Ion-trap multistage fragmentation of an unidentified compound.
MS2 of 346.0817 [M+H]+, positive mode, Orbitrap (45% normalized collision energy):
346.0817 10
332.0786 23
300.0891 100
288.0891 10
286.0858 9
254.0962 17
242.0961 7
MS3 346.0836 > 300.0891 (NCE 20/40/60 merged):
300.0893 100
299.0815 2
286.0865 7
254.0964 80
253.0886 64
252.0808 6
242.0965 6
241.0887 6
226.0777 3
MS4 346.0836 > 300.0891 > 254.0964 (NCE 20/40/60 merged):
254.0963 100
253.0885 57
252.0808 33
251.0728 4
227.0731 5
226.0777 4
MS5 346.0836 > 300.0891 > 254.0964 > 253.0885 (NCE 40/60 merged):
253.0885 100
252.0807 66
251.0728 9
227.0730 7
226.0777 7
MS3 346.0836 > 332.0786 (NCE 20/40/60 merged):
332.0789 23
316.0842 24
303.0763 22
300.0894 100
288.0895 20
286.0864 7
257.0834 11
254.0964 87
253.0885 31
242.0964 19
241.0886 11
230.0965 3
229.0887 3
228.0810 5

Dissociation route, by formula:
C19H12N3O4+ -(NO2)-> C19H12N2O2+ -(NO2)-> C19H12N+ -(H)-> C19H11N+
C19H12N3O4+ -(N)-> C19H12N2O4+
{"formula": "C19H11N3O4", "smiles": "O=[N+]([O-])c1ccc2c(c1)nc(-c1ccccc1)c1cc([N+](=O)[O-])ccc12"}
